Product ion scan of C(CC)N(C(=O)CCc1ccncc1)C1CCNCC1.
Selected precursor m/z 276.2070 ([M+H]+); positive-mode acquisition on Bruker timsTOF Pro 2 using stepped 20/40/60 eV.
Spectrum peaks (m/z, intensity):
	276.208  100.0
	193.135  99.3
	143.155  6.2
	134.061  3.0
	106.066  63.5
	84.082  32.3
	77.039  2.9
